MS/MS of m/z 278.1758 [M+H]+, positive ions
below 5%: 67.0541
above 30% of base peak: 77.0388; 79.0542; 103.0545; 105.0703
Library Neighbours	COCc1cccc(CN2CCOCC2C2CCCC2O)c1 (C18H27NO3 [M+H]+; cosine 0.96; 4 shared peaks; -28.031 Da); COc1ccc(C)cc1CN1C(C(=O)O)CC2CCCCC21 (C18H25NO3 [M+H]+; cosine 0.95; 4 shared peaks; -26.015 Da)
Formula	C16H23NO3
Diagnostic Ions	77.0388 = phenyl
Groups	amide, benzene ring
Smiles	Cc1ccccc1CNC(=O)C(C)OCC1CCCO1
Instrument	Bruker timsTOF Pro 2
Collision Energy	60 eV
Ccs	168.1
